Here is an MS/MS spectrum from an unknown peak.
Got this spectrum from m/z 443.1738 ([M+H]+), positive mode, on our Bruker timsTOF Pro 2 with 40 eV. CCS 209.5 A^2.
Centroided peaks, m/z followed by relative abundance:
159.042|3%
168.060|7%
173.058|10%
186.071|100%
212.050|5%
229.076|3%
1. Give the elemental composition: C20H25F3N4O2S
2. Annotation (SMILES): O=C(Nc1nnc(C2CCOCC2)s1)NC(CC(C)C)c1cccc(C(F)(F)F)c1
